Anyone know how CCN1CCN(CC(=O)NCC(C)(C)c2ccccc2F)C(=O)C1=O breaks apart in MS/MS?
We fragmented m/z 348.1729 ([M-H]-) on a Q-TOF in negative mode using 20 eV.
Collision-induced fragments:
{82.0298, 5}
{146.0973, 10}
{146.1000, 3}
{153.0659, 9}
{153.0683, 5}
{153.0731, 5}
{181.0622, 100}
{328.1662, 61}
